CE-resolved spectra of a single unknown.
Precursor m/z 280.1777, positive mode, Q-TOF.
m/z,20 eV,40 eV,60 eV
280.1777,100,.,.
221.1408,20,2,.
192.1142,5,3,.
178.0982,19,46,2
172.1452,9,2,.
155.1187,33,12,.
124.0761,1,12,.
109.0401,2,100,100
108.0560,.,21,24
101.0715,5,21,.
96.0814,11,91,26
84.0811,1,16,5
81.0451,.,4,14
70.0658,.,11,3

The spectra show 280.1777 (C13H22N5O2+) as the strongest signal at low energy, with 109.0401 (C5H5N2O+) taking its place at high energy.
1. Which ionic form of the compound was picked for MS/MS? [M+H]+
2. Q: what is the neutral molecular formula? C13H21N5O2
3. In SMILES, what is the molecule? CNC(=O)CN1CCC(NC(=O)c2c[nH]c(C)n2)CC1
4. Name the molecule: 2-methyl-N-{1-[(methylcarbamoyl)methyl]piperidin-4-yl}-1H-imidazole-4-carboxamide
